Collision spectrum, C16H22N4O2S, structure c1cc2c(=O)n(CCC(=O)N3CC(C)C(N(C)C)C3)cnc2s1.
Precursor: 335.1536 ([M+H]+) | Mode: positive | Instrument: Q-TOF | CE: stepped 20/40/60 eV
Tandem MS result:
Small peaks (below 5%): 112.1129,126.0030,134.9982,154.0113,209.0222
Mid-size peaks (5-30%): 70.0649,82.0652,86.0847,87.0916
Big peaks (above 30% of base peak): 84.0811,138.0926,141.1030,153.0125,183.1494,207.0230,335.1551
CCS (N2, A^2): 171.4
